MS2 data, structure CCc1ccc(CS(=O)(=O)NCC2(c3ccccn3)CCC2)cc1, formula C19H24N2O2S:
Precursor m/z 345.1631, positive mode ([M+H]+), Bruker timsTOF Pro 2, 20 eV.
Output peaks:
119.0862/1000|345.1635/639|281.2016/523|134.0971/208|146.0971/48|161.1081/43|91.0551/27|163.1236/24
